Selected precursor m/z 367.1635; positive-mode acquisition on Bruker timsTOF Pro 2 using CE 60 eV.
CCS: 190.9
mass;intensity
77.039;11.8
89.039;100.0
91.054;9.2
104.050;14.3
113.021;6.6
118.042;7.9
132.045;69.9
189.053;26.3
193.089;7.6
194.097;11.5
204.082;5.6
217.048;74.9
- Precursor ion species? [M+H]+
- Monoisotopic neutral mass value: 366.1555
- What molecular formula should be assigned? C19H21F3N2O2
- SMILES: CN(C)Cc1ccccc1NC(=O)c1ccc(COCC(F)(F)F)cc1
- Best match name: N-{2-[(dimethylamino)methyl]phenyl}-4-[(2,2,2-trifluoroethoxy)methyl]benzamide
